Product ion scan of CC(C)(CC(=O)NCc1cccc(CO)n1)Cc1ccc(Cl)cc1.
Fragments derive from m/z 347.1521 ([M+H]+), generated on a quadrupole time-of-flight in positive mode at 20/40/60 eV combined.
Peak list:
-----
77.038 0.11 C6H5+
79.054 0.12 C6H7+
80.049 0.08 C5H6N+
93.057 0.08 C6H7N+
121.076 0.28 C7H9N2+
122.062 0.21 C7H8NO+
125.016 1.00 C7H6Cl+
139.031 0.10
139.087 0.76 C7H11N2O+
156.094 0.16 C12H12+
167.063 0.15 C10H12Cl+
191.063 0.09 C12H12Cl+
209.073 0.13 C12H14ClO+
329.141 0.10 C19H22ClN2O+
347.152 0.98 C19H24ClN2O2+
-----
Collision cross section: 175.6
